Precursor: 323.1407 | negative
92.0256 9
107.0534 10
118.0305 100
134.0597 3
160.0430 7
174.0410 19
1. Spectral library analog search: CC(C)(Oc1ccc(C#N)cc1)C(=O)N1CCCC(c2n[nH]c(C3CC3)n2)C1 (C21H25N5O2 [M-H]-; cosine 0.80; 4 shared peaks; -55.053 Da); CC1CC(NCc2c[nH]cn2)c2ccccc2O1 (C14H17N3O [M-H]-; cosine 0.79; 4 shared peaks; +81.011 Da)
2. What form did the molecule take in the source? [M-H]-
3. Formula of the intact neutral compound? C19H20N2O3
4. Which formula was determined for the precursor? C19H19N2O3-
5. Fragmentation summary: 160.0430 C9H6NO2-; 118.0305 C7H4NO-; 92.0256 C6H4O-
6. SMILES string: c12ccccc1c(CC(=O)NC(C)c1cccc(OCC)c1)no2
7. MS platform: Bruker timsTOF Pro 2
8. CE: 60 eV
9. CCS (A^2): 179.8
